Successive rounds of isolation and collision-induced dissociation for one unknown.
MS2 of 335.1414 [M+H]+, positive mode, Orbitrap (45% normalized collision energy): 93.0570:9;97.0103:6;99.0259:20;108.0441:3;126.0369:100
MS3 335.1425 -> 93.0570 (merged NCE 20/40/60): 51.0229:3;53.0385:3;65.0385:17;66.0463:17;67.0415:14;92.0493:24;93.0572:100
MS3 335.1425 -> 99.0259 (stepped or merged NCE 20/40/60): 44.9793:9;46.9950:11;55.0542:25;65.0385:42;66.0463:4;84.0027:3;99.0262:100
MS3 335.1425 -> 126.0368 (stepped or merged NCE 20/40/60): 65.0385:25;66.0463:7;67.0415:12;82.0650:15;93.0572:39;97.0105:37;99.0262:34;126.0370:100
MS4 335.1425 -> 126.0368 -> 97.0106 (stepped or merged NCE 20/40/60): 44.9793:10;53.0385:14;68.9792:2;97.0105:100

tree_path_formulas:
C17H23N2O3S+ -(C11H16NO3S)-> C6H7N+
C17H23N2O3S+ -(C12H16N2O3)-> C5H7S+
C17H23N2O3S+ -(C11H15NO3)-> C6H8NS+ -(CH3N)-> C5H5S+
{"formula": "C17H22N2O3S", "smiles": "CCCCOc1ccc(NC(=O)NCC(O)c2cccs2)cc1"}
